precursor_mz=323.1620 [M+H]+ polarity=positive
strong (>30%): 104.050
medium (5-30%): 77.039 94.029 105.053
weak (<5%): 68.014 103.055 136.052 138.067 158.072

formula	C17H18N6O
smiles	CCOc1cc(N2CCn3c(nnc3-c3ccccc3)C2)ncn1
instrument	Bruker timsTOF Pro 2
collision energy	60 eV
ccs	181.4
